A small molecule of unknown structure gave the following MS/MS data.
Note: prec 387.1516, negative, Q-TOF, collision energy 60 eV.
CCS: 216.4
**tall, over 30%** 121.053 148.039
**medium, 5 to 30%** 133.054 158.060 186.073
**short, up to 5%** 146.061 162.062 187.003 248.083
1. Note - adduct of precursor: [M-H]-
2. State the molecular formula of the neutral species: C21H22F2N2O3
3. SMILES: CC(=O)N1Cc2ccccc2CC1C(=O)Nc1ccc(C)c(OCC(F)F)c1
